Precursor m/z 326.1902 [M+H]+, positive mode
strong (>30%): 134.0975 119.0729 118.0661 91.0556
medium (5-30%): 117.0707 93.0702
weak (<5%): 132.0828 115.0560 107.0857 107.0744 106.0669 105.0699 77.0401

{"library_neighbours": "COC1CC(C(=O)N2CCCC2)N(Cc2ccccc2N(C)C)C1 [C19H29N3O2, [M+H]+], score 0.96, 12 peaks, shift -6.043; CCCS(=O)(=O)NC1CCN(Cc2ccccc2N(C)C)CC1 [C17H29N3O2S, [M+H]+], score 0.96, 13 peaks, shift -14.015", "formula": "C16H27N3O2S", "fragments": "134.0975 C9H12N+, 119.0729 C8H9N+, 118.0661 C8H8N+", "diagnostic_ions": "91.0556 = benzyl/tropylium; 77.0401 = phenyl", "groups": "tertiary amine, aniline nitrogen, sulfonamide, benzene ring, piperidine", "smiles": "CN(C)c1ccccc1CN1CCC(N(C)S(C)(=O)=O)CC1", "instrument": "Bruker timsTOF Pro 2", "collision_energy": "60 eV", "ccs": "173.5"}
